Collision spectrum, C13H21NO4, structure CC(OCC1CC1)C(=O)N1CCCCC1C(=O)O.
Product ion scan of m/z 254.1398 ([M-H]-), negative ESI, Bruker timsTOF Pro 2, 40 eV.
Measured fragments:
#m/z,rel. int.,annotation
69.035,19,C4H5O-
71.050,11,C4H7O-
73.030,2,C3H5O2-
128.072,100,C6H10NO2-
136.077,21,C8H10NO-
138.091,9,C8H12NO-
Collision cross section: 162.6
